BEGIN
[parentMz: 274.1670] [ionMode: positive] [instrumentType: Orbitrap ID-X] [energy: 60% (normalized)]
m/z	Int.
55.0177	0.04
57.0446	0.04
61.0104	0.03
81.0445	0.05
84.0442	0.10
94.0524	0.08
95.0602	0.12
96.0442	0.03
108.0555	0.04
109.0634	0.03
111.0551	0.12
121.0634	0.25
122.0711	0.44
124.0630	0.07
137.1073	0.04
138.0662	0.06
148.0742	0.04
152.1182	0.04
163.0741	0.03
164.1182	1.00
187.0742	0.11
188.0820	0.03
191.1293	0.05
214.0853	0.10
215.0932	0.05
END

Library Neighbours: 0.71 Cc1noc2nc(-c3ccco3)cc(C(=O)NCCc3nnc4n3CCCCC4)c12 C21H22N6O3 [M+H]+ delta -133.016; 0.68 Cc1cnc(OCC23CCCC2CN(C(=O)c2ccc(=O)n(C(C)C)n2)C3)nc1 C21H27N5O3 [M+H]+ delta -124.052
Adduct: [M+H]+
Neutral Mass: 273.1590
Candidate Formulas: C14H19N5O (+2.8 ppm), C12H24N3O2P (-3.3 ppm), C13H24ClN3O (-3.9 ppm); 6 CHNOPSFCl formulas within 5 ppm
Formula: C14H19N5O
Groups: pyrimidine
Smiles: c1(NCc2nc(C)cc(=O)[nH]2)cc(CC(C)C)ncn1
